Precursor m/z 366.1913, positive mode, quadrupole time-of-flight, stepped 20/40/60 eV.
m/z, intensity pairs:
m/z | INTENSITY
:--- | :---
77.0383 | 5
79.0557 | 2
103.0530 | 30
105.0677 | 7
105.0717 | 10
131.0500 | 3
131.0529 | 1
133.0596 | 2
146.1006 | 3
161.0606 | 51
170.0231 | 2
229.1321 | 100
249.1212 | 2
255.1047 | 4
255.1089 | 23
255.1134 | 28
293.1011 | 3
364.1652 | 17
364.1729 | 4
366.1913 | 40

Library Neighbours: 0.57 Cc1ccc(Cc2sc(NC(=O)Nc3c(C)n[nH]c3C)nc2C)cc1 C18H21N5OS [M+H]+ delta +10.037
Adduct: [M+Na]+
Formula: C18H25N5O2
Fragments: 255.1089 C13H16N2NaO2+; 229.1321 C12H18N2NaO+; 77.0383 C6H5+
Smiles: CCN(CC)C(=O)C(NC(=O)Nc1cc(C)nn1C)c1ccccc1
